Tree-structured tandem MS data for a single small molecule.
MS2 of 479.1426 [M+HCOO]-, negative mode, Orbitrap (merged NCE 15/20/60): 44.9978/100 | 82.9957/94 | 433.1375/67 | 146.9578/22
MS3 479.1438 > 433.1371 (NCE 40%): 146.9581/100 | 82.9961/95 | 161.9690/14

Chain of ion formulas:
C21H27N4O5S2- -(CH2O2)-> C20H25N4O3S2-
- Which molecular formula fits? C20H26N4O3S2
- Inferred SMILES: O=C(NC1CCN(c2ccccn2)CC1)C1CCCCN1S(=O)(=O)c1cccs1
